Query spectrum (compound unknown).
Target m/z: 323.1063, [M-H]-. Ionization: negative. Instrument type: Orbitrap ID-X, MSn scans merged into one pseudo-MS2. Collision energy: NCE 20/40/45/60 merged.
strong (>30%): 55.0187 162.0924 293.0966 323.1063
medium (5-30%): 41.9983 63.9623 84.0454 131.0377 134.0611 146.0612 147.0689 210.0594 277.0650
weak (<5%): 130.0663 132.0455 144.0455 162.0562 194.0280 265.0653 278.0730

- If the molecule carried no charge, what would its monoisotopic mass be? 324.1144
- Best-matching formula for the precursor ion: C15H19N2O4S-
- Write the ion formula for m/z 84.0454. C4H6NO-
- What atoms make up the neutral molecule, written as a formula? C15H20N2O4S
- In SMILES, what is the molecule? CN1CCCc2ccc(S(=O)(=O)NC(=O)C3(C)COC3)cc21
